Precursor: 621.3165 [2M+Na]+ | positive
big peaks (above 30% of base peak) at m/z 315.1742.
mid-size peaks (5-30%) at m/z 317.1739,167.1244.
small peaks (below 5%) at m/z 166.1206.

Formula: C17H21N3O2
Precursor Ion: C34H42N6NaO4+
Name: 6-(2-cyclopentylazetidine-1-carbonyl)-1-methyl-2,3-dihydro-1H-1,3-benzodiazol-2-one
Smiles: Cn1c(=O)[nH]c2ccc(C(=O)N3CCC3C3CCCC3)cc21
Instrument: Bruker timsTOF Pro 2
Collision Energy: stepped 20/40/60 eV
Ccs: 238.2
